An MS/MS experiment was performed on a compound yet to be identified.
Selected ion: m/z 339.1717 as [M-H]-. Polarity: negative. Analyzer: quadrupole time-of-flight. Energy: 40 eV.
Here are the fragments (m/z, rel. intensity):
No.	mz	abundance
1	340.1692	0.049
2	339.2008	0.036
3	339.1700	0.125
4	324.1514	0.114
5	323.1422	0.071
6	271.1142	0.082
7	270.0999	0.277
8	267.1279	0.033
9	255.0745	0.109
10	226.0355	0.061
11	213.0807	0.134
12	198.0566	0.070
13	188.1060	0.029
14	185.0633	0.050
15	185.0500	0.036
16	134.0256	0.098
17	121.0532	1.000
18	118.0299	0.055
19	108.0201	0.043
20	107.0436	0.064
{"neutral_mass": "340.1787", "formula": "C20H24N2O3", "rdbe": "10", "groups": "amide; methoxy; benzene ring; pyridine", "smiles": "CCc1cc(C(=O)N(c2ccc(OC)cc2)C(C)C2CC2)cc(=O)[nH]1"}
